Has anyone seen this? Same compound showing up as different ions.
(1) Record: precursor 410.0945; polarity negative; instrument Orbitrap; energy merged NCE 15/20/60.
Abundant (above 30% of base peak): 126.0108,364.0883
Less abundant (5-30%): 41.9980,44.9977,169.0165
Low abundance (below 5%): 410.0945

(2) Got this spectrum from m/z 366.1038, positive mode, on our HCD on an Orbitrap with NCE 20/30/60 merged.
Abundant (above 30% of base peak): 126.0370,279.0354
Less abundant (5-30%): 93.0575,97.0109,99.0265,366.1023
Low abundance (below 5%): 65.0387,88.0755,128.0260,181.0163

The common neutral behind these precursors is 365.0963 from 410.0945 as [M+HCOO]-, 365.0965 from 366.1038 as [M+H]+.
formula	C17H20ClN3O2S
fragments	from the [M+HCOO]- precursor, 364.0883 C17H19ClN3O2S-, 41.9980 CNO-
smiles	O=C(NCC(c1cccs1)N1CCOCC1)Nc1cccc(Cl)c1
